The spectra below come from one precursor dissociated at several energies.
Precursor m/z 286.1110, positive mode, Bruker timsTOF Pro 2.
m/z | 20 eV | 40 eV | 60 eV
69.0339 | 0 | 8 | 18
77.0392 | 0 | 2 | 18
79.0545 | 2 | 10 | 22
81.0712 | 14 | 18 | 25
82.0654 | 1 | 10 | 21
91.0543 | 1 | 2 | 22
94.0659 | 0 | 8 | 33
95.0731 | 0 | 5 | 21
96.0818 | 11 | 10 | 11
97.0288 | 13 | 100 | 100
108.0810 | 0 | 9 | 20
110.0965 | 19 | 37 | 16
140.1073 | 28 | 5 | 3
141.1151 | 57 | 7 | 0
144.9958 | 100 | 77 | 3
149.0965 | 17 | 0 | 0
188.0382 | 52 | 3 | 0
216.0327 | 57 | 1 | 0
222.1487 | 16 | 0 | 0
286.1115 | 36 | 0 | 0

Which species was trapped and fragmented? [M+H]+. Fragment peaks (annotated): 216.0327 C8H10NO4S+, 188.0382 C7H10NO3S+, 144.9958 C5H5O3S+, 141.1151 C8H15NO+, 140.1073 C8H14NO+, 110.0965 C7H12N+, 108.0810 C7H10N+, 96.0818 C6H10N+. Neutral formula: C13H19NO4S. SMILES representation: Cc1ccc(S(=O)(=O)N2CCOCC2(C)C2CC2)o1.
